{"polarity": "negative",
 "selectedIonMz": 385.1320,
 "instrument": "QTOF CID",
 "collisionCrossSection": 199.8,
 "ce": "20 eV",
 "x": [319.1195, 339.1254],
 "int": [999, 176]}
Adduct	[M+HCOO]-
Formula	C18H17FN4O2
Fragments	339.1254 C18H16FN4O2-; 319.1195 C18H15N4O2-
Smiles	CN(CC(N)=O)C(=O)c1cccc(NCc2ccc(F)c(C#N)c2)c1
